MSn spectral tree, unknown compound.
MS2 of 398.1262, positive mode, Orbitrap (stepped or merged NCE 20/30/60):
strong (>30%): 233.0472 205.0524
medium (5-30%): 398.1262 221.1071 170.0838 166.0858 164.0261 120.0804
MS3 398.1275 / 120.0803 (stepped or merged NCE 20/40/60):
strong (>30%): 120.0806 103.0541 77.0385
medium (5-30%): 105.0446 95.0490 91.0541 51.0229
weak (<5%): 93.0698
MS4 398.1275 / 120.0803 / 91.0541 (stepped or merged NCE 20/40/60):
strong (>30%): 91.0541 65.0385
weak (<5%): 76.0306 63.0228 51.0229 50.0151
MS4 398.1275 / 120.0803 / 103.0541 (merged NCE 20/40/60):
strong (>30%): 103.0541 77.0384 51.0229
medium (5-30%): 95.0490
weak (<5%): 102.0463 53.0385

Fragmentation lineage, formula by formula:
C21H21ClN3O3+, minus C13H11ClN2O3 gives C8H10N+, minus CH3N gives C7H7+
C21H21ClN3O3+, minus C13H11ClN2O3 gives C8H10N+, minus H3N gives C8H7+
Question: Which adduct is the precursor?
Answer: [M+H]+
Question: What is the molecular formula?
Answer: C21H20ClN3O3
Question: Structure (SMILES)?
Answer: Cc1[nH]nc(-c2ccc(Cl)cc2)c1CC(=O)NC(Cc1ccccc1)C(=O)O
